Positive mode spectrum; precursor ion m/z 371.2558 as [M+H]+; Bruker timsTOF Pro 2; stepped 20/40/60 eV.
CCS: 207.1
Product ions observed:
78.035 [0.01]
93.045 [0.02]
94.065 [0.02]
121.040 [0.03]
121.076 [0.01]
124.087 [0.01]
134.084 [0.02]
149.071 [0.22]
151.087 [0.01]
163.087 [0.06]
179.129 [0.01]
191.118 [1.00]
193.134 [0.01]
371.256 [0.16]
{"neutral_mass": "370.2481", "precursor_ion": "C20H31N6O+", "fragments": "191.118 C11H15N2O+; 163.087 C9H11N2O+; 149.071 C8H9N2O+", "formula": "C20H30N6O", "rdbe": "9", "groups": "amide; aniline nitrogen; pyridine; piperidine", "smiles": "CCCN(CC)c1ccc(C(=O)N2CCC(c3n[nH]c(CC)n3)CC2)cn1", "name": "N-ethyl-5-[4-(5-ethyl-1H-1,2,4-triazol-3-yl)piperidine-1-carbonyl]-N-propylpyridin-2-amine"}
